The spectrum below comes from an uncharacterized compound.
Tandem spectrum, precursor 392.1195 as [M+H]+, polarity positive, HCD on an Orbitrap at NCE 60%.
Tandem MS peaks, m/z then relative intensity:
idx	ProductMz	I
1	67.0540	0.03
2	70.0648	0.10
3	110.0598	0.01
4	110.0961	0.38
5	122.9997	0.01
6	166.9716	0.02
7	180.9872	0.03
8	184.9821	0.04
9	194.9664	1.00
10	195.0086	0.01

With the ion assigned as [M+H]+, the free molecule has mass 392.1195 - 1.0073 = 391.1122.
Formula: C19H22ClN3O2S, +0.3 ppm, RDBE 10 (one of 72 candidates at 5 ppm).
Annotated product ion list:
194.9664 C9H4ClOS+, loss of C10H19N3O
110.0961 C7H12N+, loss of C12H11ClN2O2S
70.0648 C4H8N+, loss of C15H15ClN2O2S; pyrrolinium (proline/pyrrolidine immonium)
Structural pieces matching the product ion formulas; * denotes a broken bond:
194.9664 *C(=O)c1cc2c(Cl)cccc2s1
70.0648 *C1CCCN1*
Output: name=1-[1-(4-chloro-1-benzothiophene-2-carbonyl)piperidin-4-yl]pyrrolidine-2-carboxamide; formula=C19H22ClN3O2S; smiles=NC(=O)C1CCCN1C1CCN(C(=O)c2cc3c(Cl)cccc3s2)CC1
